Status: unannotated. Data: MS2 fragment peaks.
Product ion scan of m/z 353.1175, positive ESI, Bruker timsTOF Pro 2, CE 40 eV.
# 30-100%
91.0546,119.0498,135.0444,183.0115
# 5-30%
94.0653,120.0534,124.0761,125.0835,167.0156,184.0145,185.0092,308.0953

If [M+H]+ is correct, the neutral compound is 353.1175 - 1.0073 = 352.1102 Da.
101 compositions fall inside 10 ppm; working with C16H20N2O5S (+2.6 ppm; RDBE 8).
Identify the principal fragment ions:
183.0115 C8H7O3S+, loss of C8H14N2O2
135.0444 C8H7O2+, loss of C8H14N2O3S
125.0835 C7H11NO+, loss of C9H10NO4S
124.0761 C7H10NO+, loss of C9H11NO4S
119.0498 C8H7O+, loss of C8H14N2O4S
94.0653 C6H8N+, loss of C10H13NO5S
91.0546 C7H7+, loss of C9H14N2O5S; benzyl/tropylium
These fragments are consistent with (3aR,7aR)-2-(2,3-dihydro-1-benzofuran-7-sulfonyl)-octahydropyrano[3,4-c]pyrrole-7a-carboxamide, C16H20N2O5S (NC(=O)C12CCOCC1CN(S(=O)(=O)c1cccc3c1OCC3)C2).
Without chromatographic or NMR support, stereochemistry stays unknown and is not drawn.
